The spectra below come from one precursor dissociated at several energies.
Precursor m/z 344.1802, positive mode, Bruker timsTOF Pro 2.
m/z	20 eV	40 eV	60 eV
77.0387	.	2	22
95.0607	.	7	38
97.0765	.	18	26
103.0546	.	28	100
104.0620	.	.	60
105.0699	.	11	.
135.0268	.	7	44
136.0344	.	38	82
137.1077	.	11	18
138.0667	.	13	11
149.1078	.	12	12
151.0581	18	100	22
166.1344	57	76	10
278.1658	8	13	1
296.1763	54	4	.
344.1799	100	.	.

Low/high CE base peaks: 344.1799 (C19H26N3OS+) / 103.0546 (C8H7+).
Adduct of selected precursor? [M+H]+
Elemental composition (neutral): C19H25N3OS
Connectivity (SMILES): CSCC(C(=O)N1CCCC(c2cc(C)[nH]n2)C1)c1ccccc1
